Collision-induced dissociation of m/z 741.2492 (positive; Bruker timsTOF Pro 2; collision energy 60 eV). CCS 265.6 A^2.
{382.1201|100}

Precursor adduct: [2M+Na]+
Neutral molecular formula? C18H21N3O3S
Identify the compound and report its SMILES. CCn1c2ccccc2c2cc(NC(=O)CN(C)S(C)(=O)=O)ccc21
Name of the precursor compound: N-(9-ethyl-9H-carbazol-3-yl)-2-(N-methylmethanesulfonamido)acetamide
